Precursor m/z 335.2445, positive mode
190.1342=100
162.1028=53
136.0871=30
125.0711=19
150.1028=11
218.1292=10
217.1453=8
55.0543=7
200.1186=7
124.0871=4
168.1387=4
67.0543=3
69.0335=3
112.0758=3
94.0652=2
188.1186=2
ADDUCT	[M+H]+
NEUTRAL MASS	334.2369
CANDIDATE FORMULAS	C11H30N10S (-1.0 ppm), C18H30N4O2 (+1.0 ppm), C13H31ClN8 (+3.6 ppm), C16H35N2O3P (-3.9 ppm), C17H35ClN2O2 (-4.4 ppm); 7 CHNOPSFCl formulas within 5 ppm
FORMULA	C18H30N4O2
PRECURSOR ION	C18H31N4O2+
FRAGMENTS	190.1342 C11H16N3+; 162.1028 C9H12N3+; 150.1028 C8H12N3+; 136.0871 C7H10N3+; 125.0711 C6H9N2O+
SMILES	c1c(C)nc(N2CCCC(C(=O)NC(CO)C(C)CC)C2)nc1C
INSTRUMENT	Orbitrap ID-X
COLLISION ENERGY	NCE 60%
